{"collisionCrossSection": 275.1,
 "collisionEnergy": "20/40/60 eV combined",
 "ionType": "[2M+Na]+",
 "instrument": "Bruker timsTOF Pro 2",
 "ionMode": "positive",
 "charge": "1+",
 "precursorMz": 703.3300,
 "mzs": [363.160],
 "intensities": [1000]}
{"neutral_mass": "340.1699", "formula": "C19H21FN4O", "precursor_ion": "C38H42F2N8NaO2+"}
